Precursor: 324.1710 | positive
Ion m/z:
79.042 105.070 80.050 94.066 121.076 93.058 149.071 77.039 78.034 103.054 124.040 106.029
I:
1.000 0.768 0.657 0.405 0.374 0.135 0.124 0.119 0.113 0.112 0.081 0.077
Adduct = [M+H]+
Formula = C19H21N3O2
Groups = amide, benzene ring, pyridine, piperazine
Smiles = Cc1ccccc1CC(=O)N1CCN(C(=O)c2ccncc2)CC1
Instrument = Bruker timsTOF Pro 2
Collision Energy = 60 eV
Ccs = 176.7
